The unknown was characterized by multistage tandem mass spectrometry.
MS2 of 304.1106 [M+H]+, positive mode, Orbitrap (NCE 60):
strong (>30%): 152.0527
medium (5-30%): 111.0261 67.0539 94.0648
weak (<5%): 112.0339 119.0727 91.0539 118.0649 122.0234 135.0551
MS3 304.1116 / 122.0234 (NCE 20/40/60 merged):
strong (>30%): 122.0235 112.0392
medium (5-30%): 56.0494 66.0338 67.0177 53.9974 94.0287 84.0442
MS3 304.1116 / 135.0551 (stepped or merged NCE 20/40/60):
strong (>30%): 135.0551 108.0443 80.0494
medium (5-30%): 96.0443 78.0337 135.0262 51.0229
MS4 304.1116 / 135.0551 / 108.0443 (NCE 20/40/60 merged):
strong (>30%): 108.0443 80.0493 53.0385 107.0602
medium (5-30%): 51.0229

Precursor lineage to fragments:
C15H18N3O2S+, minus C9H14N2S gives C6H4NO2+
C15H18N3O2S+, minus C8H11NOS gives C7H7N2O+, minus CHN gives C6H6NO+
{"formula": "C15H17N3O2S", "smiles": "CN(Cc1nc2c(s1)CCCC2)C(=O)c1ccc[nH]c1=O"}
